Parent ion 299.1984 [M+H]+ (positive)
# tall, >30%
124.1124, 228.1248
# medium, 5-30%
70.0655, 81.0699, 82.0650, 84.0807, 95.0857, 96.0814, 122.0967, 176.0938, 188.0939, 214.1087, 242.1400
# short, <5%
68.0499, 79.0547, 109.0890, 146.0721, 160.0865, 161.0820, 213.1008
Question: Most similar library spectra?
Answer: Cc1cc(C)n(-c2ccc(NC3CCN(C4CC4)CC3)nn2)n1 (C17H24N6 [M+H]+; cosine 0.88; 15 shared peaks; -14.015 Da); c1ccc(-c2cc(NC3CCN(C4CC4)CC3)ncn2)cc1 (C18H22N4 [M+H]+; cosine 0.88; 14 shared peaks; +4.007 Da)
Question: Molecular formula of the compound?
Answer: C16H22N6
Question: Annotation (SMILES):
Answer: Cc1ccn(-c2ccc(NC3CCN(C4CC4)CC3)nn2)n1
Question: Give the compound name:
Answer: N-(1-cyclopropylpiperidin-4-yl)-6-(3-methyl-1H-pyrazol-1-yl)pyridazin-3-amine
Question: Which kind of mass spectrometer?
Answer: Bruker timsTOF Pro 2
Question: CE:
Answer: 40 eV
Question: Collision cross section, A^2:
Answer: 172.6
